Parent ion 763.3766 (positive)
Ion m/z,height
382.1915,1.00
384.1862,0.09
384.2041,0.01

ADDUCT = [2M+H]+
NEUTRAL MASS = 381.1835
FORMULA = C17H27N5O3S
INSTRUMENT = Bruker timsTOF Pro 2
COLLISION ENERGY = 20 eV
CCS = 273.7
